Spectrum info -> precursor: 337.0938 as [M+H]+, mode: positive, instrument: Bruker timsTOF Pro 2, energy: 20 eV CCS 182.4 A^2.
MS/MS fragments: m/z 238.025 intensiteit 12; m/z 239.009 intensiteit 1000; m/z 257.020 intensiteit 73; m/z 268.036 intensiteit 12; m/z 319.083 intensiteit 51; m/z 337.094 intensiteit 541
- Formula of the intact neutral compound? C15H14F2N4OS
- What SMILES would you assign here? CC(C)(C#N)CNC(=O)c1csc(Nc2cc(F)cc(F)c2)n1
- Compound: N-(2-cyano-2,2-dimethylethyl)-2-[(3,5-difluorophenyl)amino]-1,3-thiazole-4-carboxamide
